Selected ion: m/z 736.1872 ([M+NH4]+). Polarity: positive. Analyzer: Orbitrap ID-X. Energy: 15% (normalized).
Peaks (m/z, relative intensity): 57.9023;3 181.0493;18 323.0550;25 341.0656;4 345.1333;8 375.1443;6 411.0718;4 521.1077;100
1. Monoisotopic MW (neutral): 718.1534
2. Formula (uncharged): C36H30O16
3. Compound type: Phenylpropanoids and polyketides / 2-arylbenzofuran flavonoids
4. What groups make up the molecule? carboxylic acid; ester; phenol; benzene ring
5. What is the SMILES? O=C(C=Cc1ccc(O)c2c1C(C(=O)OC(Cc1ccc(O)c(O)c1)C(=O)O)C(c1ccc(O)c(O)c1)O2)OC(Cc1ccc(O)c(O)c1)C(=O)O
6. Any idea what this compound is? Salvianolic acid B
7. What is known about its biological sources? Salvia miltiorrhiza, Salvia yunnanensis, Salvia chinensis, Lithospermum erythrorhizon and 10 more
